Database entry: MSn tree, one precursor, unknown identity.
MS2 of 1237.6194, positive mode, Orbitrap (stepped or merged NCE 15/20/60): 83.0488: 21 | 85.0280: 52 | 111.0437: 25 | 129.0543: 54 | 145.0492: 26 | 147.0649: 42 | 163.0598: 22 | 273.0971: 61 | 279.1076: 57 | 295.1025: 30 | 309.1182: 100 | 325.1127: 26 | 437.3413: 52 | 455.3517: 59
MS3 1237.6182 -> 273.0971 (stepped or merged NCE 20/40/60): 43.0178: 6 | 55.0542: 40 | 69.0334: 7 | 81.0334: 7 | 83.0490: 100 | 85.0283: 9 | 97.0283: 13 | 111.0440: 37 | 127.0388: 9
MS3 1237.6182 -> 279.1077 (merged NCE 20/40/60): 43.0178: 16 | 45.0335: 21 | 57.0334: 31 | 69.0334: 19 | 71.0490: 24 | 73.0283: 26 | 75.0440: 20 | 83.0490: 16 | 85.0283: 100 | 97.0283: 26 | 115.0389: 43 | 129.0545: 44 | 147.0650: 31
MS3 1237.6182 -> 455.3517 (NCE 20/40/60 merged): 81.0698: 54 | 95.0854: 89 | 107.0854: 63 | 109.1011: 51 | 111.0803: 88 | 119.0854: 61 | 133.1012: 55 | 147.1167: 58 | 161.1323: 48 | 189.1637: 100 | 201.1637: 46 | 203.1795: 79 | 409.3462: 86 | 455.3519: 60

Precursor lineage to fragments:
C59H97O27+ -(C47H80O20)-> C12H17O7+
C59H97O27+ -(C48H78O19)-> C11H19O8+
Adduct	[M+H]+
Formula	C59H96O27
Class	Lipids and lipid-like molecules / Prenol lipids
Smiles	CC1OC(OC2C(OC3CCC4(C)C(CCC5(C)C4CC=C4C6CC(C)(C)CCC6(C(=O)OC6OC(COC7OC(CO)C(O)C(O)C7O)C(O)C(O)C6O)CCC45C)C3(C)CO)OCC(O)C2O)C(O)C(OC2OC(CO)C(O)C(O)C2O)C1O
Name	Macranthoidin A
